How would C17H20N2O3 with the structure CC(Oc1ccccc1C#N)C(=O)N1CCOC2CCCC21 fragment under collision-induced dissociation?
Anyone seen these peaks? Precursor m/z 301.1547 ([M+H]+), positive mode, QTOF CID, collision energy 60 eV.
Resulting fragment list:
98.0612 999 C5H8NO+
120.0452 831 C7H6NO+
102.0350 513 C7H4N+
146.0608 479 C9H8NO+
91.0554 454 C7H7+
126.0922 449 C7H12NO+
154.1237 299 C9H16NO+
100.0766 286 C5H10NO+
84.0823 223 C5H10N+
92.0504 162 C6H6N+
96.0815 161 C6H10N+
82.0663 160 C5H8N+
118.0657 120 C8H8N+
117.0579 120 C8H7N+
77.0398 108 C6H5+
128.1081 95 C7H14NO+
CCS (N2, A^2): 165.9
